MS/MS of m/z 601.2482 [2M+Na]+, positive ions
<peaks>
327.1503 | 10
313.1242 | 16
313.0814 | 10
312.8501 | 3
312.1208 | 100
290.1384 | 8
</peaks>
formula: C16H19NO4
precursor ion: C32H38N2NaO8+
fragments: 312.1208 C16H19NNaO4+
instrument: Bruker timsTOF Pro 2
collision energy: 20 eV
ccs: 229.6
